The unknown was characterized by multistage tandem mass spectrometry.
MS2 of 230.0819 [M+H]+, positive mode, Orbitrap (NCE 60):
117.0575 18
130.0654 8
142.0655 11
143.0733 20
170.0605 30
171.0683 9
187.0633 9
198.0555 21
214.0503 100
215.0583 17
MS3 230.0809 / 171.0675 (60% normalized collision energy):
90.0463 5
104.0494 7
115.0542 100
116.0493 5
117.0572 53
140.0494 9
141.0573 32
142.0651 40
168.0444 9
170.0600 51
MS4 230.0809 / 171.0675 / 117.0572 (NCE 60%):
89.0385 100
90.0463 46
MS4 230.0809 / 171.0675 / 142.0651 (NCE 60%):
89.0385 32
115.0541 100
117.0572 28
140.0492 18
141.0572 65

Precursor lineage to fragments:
C13H12NO3+, minus C2H3O2 gives C11H9NO+, minus C3H2O gives C8H7N+
C13H12NO3+, minus C2H3O2 gives C11H9NO+, minus CHO gives C10H8N+
{"formula": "C13H11NO3", "smiles": "COc1ccc(C(=O)O)cc1-c1ccccn1"}
